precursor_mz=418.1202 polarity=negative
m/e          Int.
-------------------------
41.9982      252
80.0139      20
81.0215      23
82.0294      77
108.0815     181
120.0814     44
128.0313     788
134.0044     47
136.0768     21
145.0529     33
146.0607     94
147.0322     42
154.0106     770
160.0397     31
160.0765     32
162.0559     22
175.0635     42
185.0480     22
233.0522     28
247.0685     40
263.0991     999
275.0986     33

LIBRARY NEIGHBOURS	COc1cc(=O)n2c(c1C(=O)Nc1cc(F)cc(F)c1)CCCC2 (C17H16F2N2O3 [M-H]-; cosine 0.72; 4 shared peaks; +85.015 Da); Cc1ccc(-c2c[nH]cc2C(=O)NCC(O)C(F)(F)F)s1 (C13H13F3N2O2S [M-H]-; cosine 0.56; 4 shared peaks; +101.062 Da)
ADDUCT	[M+HCOO]-
FORMULA	C19H17F2N3O3
FRAGMENTS	154.0106 C7H2F2NO-; 146.0607 C9H8NO-; 108.0815 C7H10N-; 82.0294 C4H4NO-; 41.9982 CNO-
SMILES	C#CCNC(=O)C(=O)c1c(C)c(C(=O)Nc2ccc(F)c(F)c2)n(C)c1C
NAME	GLP-26
INSTRUMENT	Orbitrap ID-X
COLLISION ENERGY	NCE 60%
